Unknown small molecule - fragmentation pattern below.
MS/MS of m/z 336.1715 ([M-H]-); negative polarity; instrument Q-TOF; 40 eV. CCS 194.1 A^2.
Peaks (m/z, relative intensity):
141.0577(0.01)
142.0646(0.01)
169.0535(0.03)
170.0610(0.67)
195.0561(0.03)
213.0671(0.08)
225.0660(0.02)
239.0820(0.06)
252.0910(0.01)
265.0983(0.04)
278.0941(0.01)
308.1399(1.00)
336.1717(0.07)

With [M-H]- as the ion type, we get M = 336.1715 + 1.0073 = 337.1788.
A 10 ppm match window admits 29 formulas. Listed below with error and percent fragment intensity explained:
C10H21F2N9O2 +0.4 ppm, 99%
C20H23N3O2 -0.7 ppm, 99%
C15H24ClN7 +1.8 ppm, 94%
C14H29Cl2N5 -3.6 ppm, 92%
C13H20FN9O +3.8 ppm, 90%
Candidate C20H23N3O2 preferred (-0.7 ppm, RDBE 11); candidates such as C10H21F2N9O2 achieve the same coverage only with more heteroatom kinds.
Working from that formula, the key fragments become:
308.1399 C18H18N3O2-, loss of ethylene (C2H4)
265.0983 C16H13N2O2-, loss of C4H9N
239.0820 C14H11N2O2-, loss of C6H11N
213.0671 C12H9N2O2-, loss of C8H13N
170.0610 C11H8NO-, loss of C9H14N2O
This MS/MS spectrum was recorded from C1CN(C2CC2)CCC1NC(=O)c1ccc(-c2ccccc2)[nH]c1=O, which has the formula C20H23N3O2.
